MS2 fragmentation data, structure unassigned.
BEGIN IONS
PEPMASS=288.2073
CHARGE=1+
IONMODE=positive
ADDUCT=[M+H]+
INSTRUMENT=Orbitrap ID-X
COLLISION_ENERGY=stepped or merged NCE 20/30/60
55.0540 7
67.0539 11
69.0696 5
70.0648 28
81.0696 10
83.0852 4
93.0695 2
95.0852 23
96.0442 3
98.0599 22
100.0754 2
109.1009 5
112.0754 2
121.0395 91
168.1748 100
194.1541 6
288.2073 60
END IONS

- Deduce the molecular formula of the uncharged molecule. C17H25N3O
- SMILES: C1CCC(CC2CCCCC2)N1C(=O)Nc1ccncc1
